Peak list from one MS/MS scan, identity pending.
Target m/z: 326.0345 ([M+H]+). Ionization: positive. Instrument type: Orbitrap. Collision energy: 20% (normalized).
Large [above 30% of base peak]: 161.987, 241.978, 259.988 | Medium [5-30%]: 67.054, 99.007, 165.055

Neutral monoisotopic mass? 325.0272. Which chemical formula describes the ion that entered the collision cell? C15H14Cl2NO3+. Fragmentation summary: 259.988 C10H8Cl2NO3+; 241.978 C10H6Cl2NO2+; 161.987 C6H6Cl2N+. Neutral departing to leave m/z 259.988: C5H6. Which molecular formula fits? C15H13Cl2NO3. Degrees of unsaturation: 9. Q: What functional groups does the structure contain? carboxylic acid; amide; benzene ring; aryl chloride. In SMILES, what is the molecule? O=C(Nc1ccc(Cl)c(Cl)c1)C1C2C=CC(C2)C1C(=O)O.
